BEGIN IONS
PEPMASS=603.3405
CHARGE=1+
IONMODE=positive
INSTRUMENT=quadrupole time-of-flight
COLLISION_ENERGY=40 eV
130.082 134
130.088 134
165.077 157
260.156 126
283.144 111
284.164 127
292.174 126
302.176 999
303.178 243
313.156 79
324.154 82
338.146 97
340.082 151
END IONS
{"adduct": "[2M+H]+", "neutral_mass": "301.1678", "formula": "C18H23NO3", "smiles": "CC1(C(=O)O)CCN(C(=O)CC2CCc3ccccc3C2)C1"}
